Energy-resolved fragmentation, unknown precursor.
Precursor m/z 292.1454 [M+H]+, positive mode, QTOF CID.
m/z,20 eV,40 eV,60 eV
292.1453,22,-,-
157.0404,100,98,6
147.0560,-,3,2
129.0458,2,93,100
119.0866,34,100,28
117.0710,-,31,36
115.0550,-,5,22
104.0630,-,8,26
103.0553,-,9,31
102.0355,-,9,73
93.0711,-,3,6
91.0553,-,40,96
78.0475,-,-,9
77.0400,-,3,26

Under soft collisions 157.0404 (C9H5N2O+) leads; under hard collisions 129.0458 (C8H5N2+) leads.
Q: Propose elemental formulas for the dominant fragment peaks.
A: 157.0404 C9H5N2O+; 129.0458 C8H5N2+; 119.0866 C9H11+; 117.0710 C9H9+; 115.0550 C9H7+; 104.0630 C8H8+; 103.0553 C8H7+; 91.0553 C7H7+
Q: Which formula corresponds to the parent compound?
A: C18H17N3O
Q: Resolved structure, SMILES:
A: c12ccc(C(=O)NCCc3ccc(C)cc3)cc1nccn2
Q: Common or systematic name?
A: N-[2-(4-methylphenyl)ethyl]quinoxaline-6-carboxamide
